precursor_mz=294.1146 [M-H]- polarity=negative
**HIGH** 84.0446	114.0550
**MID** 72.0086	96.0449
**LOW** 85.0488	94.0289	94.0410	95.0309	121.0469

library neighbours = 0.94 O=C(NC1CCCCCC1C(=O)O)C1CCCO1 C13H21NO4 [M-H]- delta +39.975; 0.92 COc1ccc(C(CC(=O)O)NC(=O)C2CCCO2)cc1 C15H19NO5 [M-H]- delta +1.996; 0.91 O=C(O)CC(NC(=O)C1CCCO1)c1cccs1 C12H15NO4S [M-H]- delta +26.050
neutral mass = 295.1220
candidate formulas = C12H23Cl2N3O (+0.2 ppm), C15H18FNO4 (-0.4 ppm), C8H18FN7O2S (-2.7 ppm), C9H22N5O2PS (-4.4 ppm), C13H17F4NO2 (+7.9 ppm); 26 CHNOPSFCl formulas within 10 ppm
formula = C15H18FNO4
smiles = O=C(O)C(CNC(=O)C1CCCO1)Cc1cccc(F)c1
instrument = Bruker timsTOF Pro 2
collision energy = 60 eV
ccs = 180.8
